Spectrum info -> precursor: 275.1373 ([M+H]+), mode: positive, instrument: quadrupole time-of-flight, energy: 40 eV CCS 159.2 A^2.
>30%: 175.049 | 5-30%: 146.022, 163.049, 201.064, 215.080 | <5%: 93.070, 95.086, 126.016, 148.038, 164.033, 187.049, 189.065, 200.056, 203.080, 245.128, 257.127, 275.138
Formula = C13H17F3N2O
Smiles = CC1CCC(CO)CN1c1ccc(C(F)(F)F)cn1
